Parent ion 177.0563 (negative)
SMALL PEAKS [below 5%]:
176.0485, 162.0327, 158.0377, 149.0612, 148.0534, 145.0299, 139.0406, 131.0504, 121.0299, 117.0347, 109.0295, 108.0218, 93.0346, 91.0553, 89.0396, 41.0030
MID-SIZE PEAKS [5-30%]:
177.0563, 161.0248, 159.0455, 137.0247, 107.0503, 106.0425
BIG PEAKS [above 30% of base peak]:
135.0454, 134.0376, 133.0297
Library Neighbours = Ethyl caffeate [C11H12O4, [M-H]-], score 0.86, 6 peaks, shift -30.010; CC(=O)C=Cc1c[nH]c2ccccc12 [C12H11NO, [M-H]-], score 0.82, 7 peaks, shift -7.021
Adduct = [M-H]-
Neutral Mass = 178.0630
Formula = C10H10O3
Fragments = 162.0327 C9H6O3-; 161.0248 C9H5O3-; 159.0455 C10H7O2-; 135.0454 C8H7O2-; 134.0376 C8H6O2-; 133.0297 C8H5O2-; 107.0503 C7H7O-; 106.0425 C7H6O-
Class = Phenylpropanoids and polyketides > Cinnamic acids and derivatives
Np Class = Shikimates and Phenylpropanoids; Phenylpropanoids (C6-C3)
Name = Osmundacetone
Smiles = CC(=O)C=Cc1ccc(O)c(O)c1
Main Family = Hymenochaetaceae
Instrument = Orbitrap ID-X
Collision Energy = NCE 60%
